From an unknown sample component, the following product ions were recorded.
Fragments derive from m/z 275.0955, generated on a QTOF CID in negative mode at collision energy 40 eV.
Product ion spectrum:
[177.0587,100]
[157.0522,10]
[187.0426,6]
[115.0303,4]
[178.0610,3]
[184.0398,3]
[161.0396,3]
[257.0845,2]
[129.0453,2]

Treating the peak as [M-H]- leaves a neutral of 275.0955 + 1.0073 = 276.1028 Da.
Against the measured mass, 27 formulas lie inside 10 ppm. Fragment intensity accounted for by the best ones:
C14H17N2O2P 0.0 ppm, 96%
C12H20O5S -1.3 ppm, 91%
C13H13FN4O2 +1.9 ppm, 98%
C16H12N4O +6.0 ppm, 98%
C13H16N4OS -6.2 ppm, 92%
Equal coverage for C13H13FN4O2 and C16H12N4O in the MS/MS; the formula we report is C13H13FN4O2 (+1.9 ppm, RDBE 9).
Fragment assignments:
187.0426 C9H4FN4-, loss of C4H8O2
177.0587 C8H6FN4-, loss of C5H6O2
157.0522 C8H5N4-, loss of C5H7FO2
Substructure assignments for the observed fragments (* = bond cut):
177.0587 *Nc1cccc(F)c1-c1nc[nH]n1
157.0522 *Nc1cccc(*)c1-c1nc[nH]n1
Our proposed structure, O=C(Nc1cccc(F)c1-c1nc[nH]n1)C1CCCO1, matches the formula C13H13FN4O2.
